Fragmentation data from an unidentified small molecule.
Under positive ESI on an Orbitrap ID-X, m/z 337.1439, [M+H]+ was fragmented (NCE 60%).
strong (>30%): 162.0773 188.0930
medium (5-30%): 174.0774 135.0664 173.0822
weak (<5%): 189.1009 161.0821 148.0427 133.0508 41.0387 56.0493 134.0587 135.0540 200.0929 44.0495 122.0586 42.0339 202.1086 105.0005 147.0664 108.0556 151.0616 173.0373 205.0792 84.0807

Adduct [M+H]+ -> M = 337.1439 - 1.0073 = 336.1366 Da
Got 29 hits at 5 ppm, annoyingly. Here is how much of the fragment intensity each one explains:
C14H20N6O2S -0.7 ppm, 100%
C12H14F2N10 -1.4 ppm, 98%
C9H15F3N10O -4.8 ppm, 66%
Note: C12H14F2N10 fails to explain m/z 105.0005, but C14H20N6O2S accounts for it as C3H5O2S+.
C14H20N6O2S was retained as the molecular formula: -0.7 ppm, RDBE 8, best fragment agreement.
Going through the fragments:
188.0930 C9H10N5+, loss of C5H11NO2S
174.0774 C8H8N5+, loss of C6H13NO2S
173.0822 C9H9N4+, loss of C5H12N2O2S
162.0773 C7H8N5+, loss of C7H13NO2S
135.0664 C6H7N4+, loss of C8H14N2O2S
Suggested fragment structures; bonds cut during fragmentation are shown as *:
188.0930 *C1CN(c2ncnc3ncn(C)c23)C1
135.0664 *c1ncnc2ncn(C)c12
Hence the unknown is CN(CC1CN(c2ncnc3ncn(C)c23)C1)S(=O)(=O)C1CC1, corresponding to C14H20N6O2S.
